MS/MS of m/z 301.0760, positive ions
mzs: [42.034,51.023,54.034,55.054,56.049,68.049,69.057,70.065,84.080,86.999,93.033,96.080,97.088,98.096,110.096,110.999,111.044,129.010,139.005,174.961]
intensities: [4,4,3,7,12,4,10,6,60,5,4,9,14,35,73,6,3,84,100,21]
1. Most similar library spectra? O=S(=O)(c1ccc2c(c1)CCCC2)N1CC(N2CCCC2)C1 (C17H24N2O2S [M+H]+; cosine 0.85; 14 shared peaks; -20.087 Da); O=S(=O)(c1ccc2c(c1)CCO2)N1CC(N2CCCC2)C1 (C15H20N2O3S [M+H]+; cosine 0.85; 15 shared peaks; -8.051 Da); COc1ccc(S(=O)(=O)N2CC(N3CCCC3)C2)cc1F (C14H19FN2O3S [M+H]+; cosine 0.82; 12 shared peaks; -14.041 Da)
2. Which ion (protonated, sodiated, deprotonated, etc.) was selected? [M+H]+
3. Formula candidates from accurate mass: C9H15F2N2O5P (+0.2 ppm), C10H15ClF2N2O4 (-0.4 ppm), C14H18ClO3P (+1.7 ppm), C12H17N2O3PS (-3.4 ppm), C13H17ClN2O2S (-4.0 ppm); 27 CHNOPSFCl formulas within 5 ppm
4. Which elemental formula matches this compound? C13H17ClN2O2S
5. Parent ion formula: C13H18ClN2O2S+
6. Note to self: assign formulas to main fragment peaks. 110.096 C7H12N+, 98.096 C6H12N+, 84.080 C5H10N+
7. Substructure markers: 70.065 = pyrrolinium (proline/pyrrolidine immonium)
8. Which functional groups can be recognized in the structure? tertiary amine; sulfonamide; benzene ring; pyrrolidine; aryl chloride
9. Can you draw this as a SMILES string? O=S(=O)(c1cccc(Cl)c1)N1CC(N2CCCC2)C1
10. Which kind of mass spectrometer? Orbitrap ID-X
11. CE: NCE 60
